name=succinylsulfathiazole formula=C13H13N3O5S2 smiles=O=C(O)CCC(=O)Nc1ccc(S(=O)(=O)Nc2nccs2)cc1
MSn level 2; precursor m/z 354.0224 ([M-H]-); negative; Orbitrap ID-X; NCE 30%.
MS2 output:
strong (>30%): 97.994 254.005
medium (5-30%): 155.004 99.008 192.066
